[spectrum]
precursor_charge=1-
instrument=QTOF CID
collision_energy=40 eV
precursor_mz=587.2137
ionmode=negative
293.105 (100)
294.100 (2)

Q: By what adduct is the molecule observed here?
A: [2M-H]-
Q: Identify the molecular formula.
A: C16H14N4O2
Q: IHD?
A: 12
